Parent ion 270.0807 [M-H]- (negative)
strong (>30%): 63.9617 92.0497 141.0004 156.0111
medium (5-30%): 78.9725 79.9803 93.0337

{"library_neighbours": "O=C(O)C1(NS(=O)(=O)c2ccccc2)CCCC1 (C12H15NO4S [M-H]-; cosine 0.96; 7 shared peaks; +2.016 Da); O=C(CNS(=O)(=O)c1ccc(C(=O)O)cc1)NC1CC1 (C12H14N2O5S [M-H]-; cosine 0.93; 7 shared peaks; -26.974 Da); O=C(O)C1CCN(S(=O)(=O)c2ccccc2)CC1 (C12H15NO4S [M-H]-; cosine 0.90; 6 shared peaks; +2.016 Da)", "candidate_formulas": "C10H11F2N5O2 (-0.4 ppm), C12H17NO4S (+0.5 ppm), C10H19F2NOS2 (+1.3 ppm), C12H15ClFN3O (-2.9 ppm), C7H18ClN5O2S (+3.7 ppm); 12 CHNOPSFCl formulas within 5 ppm", "formula": "C12H17NO4S", "smiles": "CC(C)CC(NS(=O)(=O)c1ccccc1)C(=O)O", "instrument": "Orbitrap ID-X", "collision_energy": "60% (normalized)"}
